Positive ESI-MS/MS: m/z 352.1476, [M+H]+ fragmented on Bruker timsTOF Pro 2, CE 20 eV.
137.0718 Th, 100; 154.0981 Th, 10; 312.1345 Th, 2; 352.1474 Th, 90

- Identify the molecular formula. C17H19F2N3O3
- functional_groups: amide; benzene ring; pyrazole
- Deduced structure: O=C(CCc1ccc(OC(F)F)cc1)NCc1cc2n(n1)CCCO2
